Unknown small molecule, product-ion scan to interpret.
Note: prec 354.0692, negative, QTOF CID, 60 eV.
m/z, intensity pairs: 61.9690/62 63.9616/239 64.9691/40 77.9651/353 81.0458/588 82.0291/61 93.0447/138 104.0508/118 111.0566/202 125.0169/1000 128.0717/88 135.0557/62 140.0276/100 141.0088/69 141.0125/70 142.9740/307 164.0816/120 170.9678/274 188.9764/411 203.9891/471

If [M-H]- is correct, the neutral compound is 354.0692 + 1.0073 = 355.0765 Da.
Elemental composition C15H18ClN3O3S (+2.1 ppm, RDBE 8), picked from 117 formulas within 10 ppm.
Subformula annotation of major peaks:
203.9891 C7H7ClNO2S-, loss of C8H10N2O
170.9678 C7H4ClOS-, loss of C8H13N3O2
142.9740 C6H4ClS-, loss of C9H13N3O3
125.0169 C7H6Cl-, loss of C8H11N3O3S
81.0458 C4H5N2-, loss of C11H12ClNO3S
77.9651 NO2S-, loss of C15H17ClN2O
63.9616 O2S-, loss of C15H17ClN3O
Record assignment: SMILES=Cc1ccc(Cl)cc1S(=O)(=O)NC1CCOC1c1cnn(C)c1; formula=C15H18ClN3O3S
